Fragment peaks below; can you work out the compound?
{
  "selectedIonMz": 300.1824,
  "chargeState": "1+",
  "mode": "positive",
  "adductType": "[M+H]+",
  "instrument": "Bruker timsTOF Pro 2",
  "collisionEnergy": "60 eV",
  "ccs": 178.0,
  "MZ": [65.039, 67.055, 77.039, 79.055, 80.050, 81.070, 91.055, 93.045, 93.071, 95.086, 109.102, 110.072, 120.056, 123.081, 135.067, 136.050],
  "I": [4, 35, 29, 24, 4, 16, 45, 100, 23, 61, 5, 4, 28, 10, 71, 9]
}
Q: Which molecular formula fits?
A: C16H21N5O
Q: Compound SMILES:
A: Cc1cnc(-c2noc(C3CNCC34CCCCC4)n2)nc1
